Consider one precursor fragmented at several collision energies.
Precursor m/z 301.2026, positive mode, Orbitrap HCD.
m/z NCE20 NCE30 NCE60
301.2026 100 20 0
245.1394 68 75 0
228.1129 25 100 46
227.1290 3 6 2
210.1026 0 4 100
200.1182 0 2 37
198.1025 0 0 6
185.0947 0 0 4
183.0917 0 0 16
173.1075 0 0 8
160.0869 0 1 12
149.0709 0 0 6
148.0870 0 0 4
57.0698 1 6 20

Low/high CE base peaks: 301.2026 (C17H25N4O+) / 210.1026 (C13H12N3+).
Adduct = [M+H]+
Fragments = 245.1394 C13H17N4O+, 228.1129 C13H14N3O+, 210.1026 C13H12N3+, 200.1182 C12H14N3+, 183.0917 C12H11N2+, 160.0869 C9H10N3+, 57.0698 C4H9+
Formula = C17H24N4O
Smiles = Cc1cc(C)c(C#N)c(N2CCC(C(=O)NC(C)(C)C)C2)n1
Name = N-tert-butyl-1-(3-cyano-4,6-dimethylpyridin-2-yl)pyrrolidine-3-carboxamide
